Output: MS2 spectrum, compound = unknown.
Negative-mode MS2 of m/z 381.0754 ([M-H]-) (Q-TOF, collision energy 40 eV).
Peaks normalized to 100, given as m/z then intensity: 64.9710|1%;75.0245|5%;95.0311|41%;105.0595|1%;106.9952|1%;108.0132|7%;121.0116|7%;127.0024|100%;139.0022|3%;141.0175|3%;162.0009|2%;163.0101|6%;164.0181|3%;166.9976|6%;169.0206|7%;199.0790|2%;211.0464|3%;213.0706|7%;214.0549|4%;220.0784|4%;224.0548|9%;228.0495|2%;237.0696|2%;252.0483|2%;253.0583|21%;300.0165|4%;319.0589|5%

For [M-H]- the neutral molecule weighs 381.0754 + 1.0073 = 382.0827.
Elemental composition C17H19FN2O3S2 (+1.5 ppm, RDBE 9), picked from 187 formulas within 10 ppm.
Observed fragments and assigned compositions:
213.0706 C9H13N2O2S-, loss of C8H5FOS
166.9976 C8H4FOS-, loss of C9H14N2O2S
163.0101 C8H5NOS-, loss of C9H13FNO2S
127.0024 C6H4FS-, loss of C11H14N2O3S
121.0116 C7H5S-, loss of C10H13FN2O3S
108.0132 C2H6NO2S-, loss of C15H12FNOS
95.0311 C6H4F-, loss of C11H14N2O3S2
Fragment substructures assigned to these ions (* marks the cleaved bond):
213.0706 *Nc1ccc(C)c(S(=O)(=O)N(C)C)c1
166.9976 *C(=O)CSc1ccccc1F
163.0101 *NC(=O)CSc1ccccc1*
127.0024 *Sc1ccccc1F
Everything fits Cc1ccc(NC(=O)CSc2ccccc2F)cc1S(=O)(=O)N(C)C, a C17H19FN2O3S2 molecule.
